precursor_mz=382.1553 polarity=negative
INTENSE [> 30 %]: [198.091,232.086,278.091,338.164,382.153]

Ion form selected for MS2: [M-H]-. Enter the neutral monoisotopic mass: 383.1634. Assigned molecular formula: C24H21N3O2. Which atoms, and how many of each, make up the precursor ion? C24H20N3O2-. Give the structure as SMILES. Cc1ccccc1Cn1cccc(C(=O)Nc2cc(C)nc3ccccc23)c1=O. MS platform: Orbitrap ID-X. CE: NCE 20%.
